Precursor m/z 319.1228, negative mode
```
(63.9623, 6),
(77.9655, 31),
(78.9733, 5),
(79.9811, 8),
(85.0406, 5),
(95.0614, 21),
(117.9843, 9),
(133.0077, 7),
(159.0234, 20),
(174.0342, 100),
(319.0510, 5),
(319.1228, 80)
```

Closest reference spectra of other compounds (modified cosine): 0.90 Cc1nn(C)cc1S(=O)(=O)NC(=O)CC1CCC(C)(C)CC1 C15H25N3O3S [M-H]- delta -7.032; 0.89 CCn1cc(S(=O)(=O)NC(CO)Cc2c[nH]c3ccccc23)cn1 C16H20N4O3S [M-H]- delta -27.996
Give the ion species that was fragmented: [M-H]-
Candidate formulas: C10H21ClN8S (+0.7 ppm), C15H20N4O2S (-1.9 ppm), C14H24O6S (+2.2 ppm), C7H22ClFN8OS (-2.8 ppm), C17H21ClN2O2 (+2.9 ppm); 24 CHNOPSFCl formulas within 5 ppm
Give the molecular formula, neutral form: C15H20N4O2S
Functional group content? secondary amine, sulfonamide, benzene ring, pyrazole
Give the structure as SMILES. Cc1nn(C)cc1S(=O)(=O)NCC1Cc2ccccc2CN1
Which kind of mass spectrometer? Orbitrap ID-X, MSn scans merged into one pseudo-MS2
Collision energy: merged NCE 20/40/45/60
